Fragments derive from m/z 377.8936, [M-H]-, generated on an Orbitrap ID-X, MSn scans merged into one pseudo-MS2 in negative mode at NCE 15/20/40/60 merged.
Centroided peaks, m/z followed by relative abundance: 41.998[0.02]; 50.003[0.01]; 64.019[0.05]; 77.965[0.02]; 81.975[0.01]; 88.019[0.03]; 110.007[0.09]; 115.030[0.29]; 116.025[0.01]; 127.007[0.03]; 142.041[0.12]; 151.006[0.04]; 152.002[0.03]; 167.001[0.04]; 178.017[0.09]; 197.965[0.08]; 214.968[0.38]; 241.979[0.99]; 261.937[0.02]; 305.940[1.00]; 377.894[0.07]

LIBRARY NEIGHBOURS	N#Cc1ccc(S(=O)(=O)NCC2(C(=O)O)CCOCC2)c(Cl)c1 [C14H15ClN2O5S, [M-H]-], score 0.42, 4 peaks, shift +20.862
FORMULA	C8H8Cl3N3O4S2
FRAGMENTS	305.940 C8H5ClN3O4S2-, 241.979 C8H5ClN3O2S-, 214.968 C7H4ClN2O2S-, 110.007 C5H4NS-
RDBE	5
CLASS	Benzothiadiazines
SMILES	NS(=O)(=O)c1cc2c(cc1Cl)NC(C(Cl)Cl)NS2(=O)=O
